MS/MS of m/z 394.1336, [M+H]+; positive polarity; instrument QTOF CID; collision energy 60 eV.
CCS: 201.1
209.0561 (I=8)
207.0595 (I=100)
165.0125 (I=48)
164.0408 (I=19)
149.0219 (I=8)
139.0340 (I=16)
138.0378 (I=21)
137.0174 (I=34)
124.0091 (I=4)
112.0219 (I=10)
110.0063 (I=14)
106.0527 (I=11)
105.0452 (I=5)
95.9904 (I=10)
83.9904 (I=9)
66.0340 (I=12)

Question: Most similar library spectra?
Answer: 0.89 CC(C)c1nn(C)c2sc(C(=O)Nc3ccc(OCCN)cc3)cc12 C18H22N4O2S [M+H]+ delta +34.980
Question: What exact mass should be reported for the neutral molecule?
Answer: 393.1259
Question: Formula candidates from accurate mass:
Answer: C20H19N5O2S (+1.0 ppm), C18H21FN3O4P (+2.4 ppm), C17H23ClF3N3S (+2.5 ppm); 138 CHNOPSFCl formulas within 10 ppm
Question: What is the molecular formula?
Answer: C20H19N5O2S
Question: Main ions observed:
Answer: 207.0595 C10H11N2OS+, 165.0125 C7H5N2OS+, 137.0174 C6H5N2S+
Question: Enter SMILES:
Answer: CC(C)c1nn(C)c2sc(C(=O)Nc3cccc(Oc4cccnn4)c3)cc12
